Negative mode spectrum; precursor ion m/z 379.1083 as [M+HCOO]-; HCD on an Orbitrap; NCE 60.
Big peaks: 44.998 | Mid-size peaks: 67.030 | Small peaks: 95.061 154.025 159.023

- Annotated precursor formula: C16H19N4O5S-
- What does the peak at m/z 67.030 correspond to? C3H3N2-
- The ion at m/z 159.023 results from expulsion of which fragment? C11H12N2O3
- Provide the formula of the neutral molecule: C15H18N4O3S
- Total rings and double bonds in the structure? 9
- Detected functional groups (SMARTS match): amide, aniline nitrogen, sulfonamide, benzene ring, pyrazole
- SMILES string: CCn1cc(S(=O)(=O)N2CCCc3c(C(N)=O)cccc32)cn1
